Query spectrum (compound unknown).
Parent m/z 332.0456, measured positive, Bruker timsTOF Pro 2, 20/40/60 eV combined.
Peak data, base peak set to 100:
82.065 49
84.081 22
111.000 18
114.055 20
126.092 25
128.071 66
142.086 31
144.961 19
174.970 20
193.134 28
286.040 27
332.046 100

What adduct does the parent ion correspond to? [M+H]+
Characteristic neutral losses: CH2O2 (formic acid (or H2O + CO)) to 286.040
What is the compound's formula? C14H15Cl2NO4
Any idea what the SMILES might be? O=C(O)C1CCN(C(=O)COc2cc(Cl)cc(Cl)c2)CC1
